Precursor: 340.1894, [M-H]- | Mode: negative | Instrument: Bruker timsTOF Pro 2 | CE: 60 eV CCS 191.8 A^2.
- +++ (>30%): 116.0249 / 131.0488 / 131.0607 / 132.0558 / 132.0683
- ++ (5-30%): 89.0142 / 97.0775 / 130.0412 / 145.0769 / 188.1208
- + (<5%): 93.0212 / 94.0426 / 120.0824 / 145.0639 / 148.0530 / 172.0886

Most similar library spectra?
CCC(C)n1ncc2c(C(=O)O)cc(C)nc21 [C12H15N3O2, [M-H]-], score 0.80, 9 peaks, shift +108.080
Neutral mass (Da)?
341.1964
Determine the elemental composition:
C17H23N7O
Neutral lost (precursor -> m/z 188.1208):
C6H8N4O
Contained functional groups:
amide; pyridine; pyrazole
SMILES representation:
CCC(C)n1ncc2c(C(=O)NC(C)c3nncn3C)cc(C)nc21
